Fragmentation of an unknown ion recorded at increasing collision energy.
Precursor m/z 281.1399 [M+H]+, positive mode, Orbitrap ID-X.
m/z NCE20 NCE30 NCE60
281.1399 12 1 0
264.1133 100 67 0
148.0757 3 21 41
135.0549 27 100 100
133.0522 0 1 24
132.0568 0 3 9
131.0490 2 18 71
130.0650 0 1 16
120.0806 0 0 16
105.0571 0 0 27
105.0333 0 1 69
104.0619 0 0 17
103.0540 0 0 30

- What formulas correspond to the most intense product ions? 264.1133 C16H14N3O+, 148.0757 C9H10NO+, 133.0522 C8H7NO+, 131.0490 C9H7O+, 130.0650 C9H8N+, 120.0806 C8H10N+, 105.0571 C7H7N+, 105.0333 C7H5O+
- Elemental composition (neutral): C16H16N4O
- Which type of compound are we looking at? Pyrrolopyridines
- Structure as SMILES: CC(N)c1ccc(C(=O)Nc2ccnc3[nH]ccc23)cc1
